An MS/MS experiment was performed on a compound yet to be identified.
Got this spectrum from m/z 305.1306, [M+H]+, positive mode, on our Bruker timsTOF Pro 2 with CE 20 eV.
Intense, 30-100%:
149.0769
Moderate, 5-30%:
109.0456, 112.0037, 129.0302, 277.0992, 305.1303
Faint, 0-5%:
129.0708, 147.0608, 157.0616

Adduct [M+H]+ -> M = 305.1306 - 1.0073 = 304.1233 Da
formula_candidates=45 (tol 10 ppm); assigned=C16H17FN2O3; error=+3.3 ppm; rdbe=9
Working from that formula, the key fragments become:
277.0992 C14H14FN2O3+, loss of ethylene (C2H4)
157.0616 C6H9N2O3+, loss of C10H9F
149.0769 C10H10F+, loss of C6H8N2O3
129.0302 C4H5N2O3+, loss of C12H13F
112.0037 C4H2NO3+, loss of C12H16FN
109.0456 C7H6F+, loss of C9H12N2O3; fluorobenzyl
Structural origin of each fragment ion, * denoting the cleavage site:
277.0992 *Oc1nc(C(=O)NC2CC(c3cccc(F)c3)C2)co1
157.0616 *NC(=O)c1coc(OCC)n1
149.0769 *C1CC(c2cccc(F)c2)C1
129.0302 *NC(=O)c1coc(O*)n1
So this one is 2-ethoxy-N-[(1r,3r)-3-(3-fluorophenyl)cyclobutyl]-1,3-oxazole-4-carboxamide, C16H17FN2O3, with SMILES CCOc1nc(C(=O)NC2CC(c3cccc(F)c3)C2)co1.
